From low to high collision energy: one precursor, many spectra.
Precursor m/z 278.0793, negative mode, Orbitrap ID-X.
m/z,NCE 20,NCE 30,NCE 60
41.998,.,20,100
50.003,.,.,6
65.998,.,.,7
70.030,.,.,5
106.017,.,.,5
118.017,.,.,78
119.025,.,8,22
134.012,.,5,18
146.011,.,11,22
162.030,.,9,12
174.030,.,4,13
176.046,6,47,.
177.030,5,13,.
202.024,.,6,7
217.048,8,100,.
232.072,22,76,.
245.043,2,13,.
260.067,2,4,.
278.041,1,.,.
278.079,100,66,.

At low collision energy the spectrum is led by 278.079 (C12H12N3O5-); at high energy, 41.998 (CNO-) takes over.
1. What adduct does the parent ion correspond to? [M-H]-
2. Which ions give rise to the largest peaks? 245.043 C11H7N3O4-, 232.072 C11H10N3O3-, 217.048 C10H7N3O3-, 176.046 C8H6N3O2-, 174.030 C8H4N3O2-, 162.030 C7H4N3O2-, 146.011 C7H2N2O2-, 119.025 C6H3N2O-
3. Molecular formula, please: C12H13N3O5
4. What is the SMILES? Cc1noc2ncc(C(=O)NCC(C)(O)C(=O)O)cc12
